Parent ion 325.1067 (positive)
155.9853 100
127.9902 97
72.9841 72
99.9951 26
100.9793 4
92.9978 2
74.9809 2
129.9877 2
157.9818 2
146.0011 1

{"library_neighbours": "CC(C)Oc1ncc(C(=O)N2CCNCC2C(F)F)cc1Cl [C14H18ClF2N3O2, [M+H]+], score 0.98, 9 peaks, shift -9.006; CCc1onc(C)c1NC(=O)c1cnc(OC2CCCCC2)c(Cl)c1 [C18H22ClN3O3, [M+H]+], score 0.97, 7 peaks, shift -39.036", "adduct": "[M+H]+", "neutral_mass": "324.0989", "formula": "C14H17ClN4O3", "groups": "amide, pyridine, aryl chloride", "smiles": "CCOc1ncc(C(=O)N(C)Cc2nc(CC)no2)cc1Cl", "instrument": "Bruker timsTOF Pro 2", "collision_energy": "60 eV", "ccs": "179.0"}
